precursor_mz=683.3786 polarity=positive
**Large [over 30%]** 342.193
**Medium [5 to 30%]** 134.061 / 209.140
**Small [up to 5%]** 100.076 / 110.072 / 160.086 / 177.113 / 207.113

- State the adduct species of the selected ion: [2M+H]+
- What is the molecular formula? C18H23N5O2
- Write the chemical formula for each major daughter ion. 342.193 C18H24N5O2+, 209.140 C10H17N4O+, 134.061 C8H8NO+
- Groups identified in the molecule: amide, methoxy, pyridine, pyrrolidine
- SMILES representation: C1CC1c1n[nH]c(C2CC(OC)CN2C(=O)Cc2ccc(C)nc2)n1
- Which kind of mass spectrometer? Bruker timsTOF Pro 2
- Which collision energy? 20/40/60 eV combined
- CCS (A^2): 258.3
